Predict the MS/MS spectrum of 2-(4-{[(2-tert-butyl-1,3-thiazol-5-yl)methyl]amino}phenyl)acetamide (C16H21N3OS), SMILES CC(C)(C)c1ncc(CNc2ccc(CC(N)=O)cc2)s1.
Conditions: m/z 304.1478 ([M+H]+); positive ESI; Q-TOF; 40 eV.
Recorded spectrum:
MEDIUM [5-30%]: 86.0069,96.0815,119.0738,120.0815,127.0458,137.0429,140.0536,163.0873. STRONG [above 30% of base peak]: 142.0691,154.0694.
CCS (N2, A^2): 164.3
